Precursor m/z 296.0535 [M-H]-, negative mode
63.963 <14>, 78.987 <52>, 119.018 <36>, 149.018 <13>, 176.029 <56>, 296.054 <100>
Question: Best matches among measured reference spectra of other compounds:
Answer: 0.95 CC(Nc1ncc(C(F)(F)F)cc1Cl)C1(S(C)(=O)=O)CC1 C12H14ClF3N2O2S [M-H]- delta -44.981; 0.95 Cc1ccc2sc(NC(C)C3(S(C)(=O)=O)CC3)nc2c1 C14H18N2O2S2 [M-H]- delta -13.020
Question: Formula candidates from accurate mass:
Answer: C12H15N3O2S2 (+0.7 ppm), C10H17FNO4PS (+2.6 ppm), C9H16FN3O3S2 (-3.1 ppm), C9H14ClF2N5S (-6.3 ppm), C12H9F6NO (+6.5 ppm); 53 CHNOPSFCl formulas within 10 ppm
Question: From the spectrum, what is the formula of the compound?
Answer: C12H15N3O2S2
Question: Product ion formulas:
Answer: 176.029 C8H6N3S-; 149.018 C7H5N2S-; 119.018 C4H7O2S-; 78.987 CH3O2S-; 63.963 O2S-
Question: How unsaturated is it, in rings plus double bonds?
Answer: 7
Question: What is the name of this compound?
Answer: N-[1-(1-methanesulfonylcyclopropyl)ethyl]thieno[3,2-d]pyrimidin-4-amine
Question: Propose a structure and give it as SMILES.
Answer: CC(Nc1ncnc2ccsc12)C1(S(C)(=O)=O)CC1
Question: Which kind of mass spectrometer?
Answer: Bruker timsTOF Pro 2
Question: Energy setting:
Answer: 20/40/60 eV combined
Question: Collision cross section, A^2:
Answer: 163.8
